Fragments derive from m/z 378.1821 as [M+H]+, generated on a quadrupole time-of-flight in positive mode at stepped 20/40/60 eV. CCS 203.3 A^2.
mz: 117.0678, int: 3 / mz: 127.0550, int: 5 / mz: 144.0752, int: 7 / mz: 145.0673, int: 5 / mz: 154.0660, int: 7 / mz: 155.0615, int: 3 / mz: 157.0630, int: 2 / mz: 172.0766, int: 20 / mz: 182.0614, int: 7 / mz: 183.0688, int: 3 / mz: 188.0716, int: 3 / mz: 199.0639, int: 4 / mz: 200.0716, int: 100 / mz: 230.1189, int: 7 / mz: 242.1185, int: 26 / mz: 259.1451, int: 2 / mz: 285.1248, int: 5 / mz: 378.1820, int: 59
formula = C22H23N3O3
fragments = 242.1185 C15H16NO2+, 230.1189 C14H16NO2+, 200.0716 C12H10NO2+, 182.0614 C12H8NO+, 172.0766 C11H10NO+
smiles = CCCOc1ccc(Oc2ncccc2CNC(=O)Nc2ccccc2)cc1
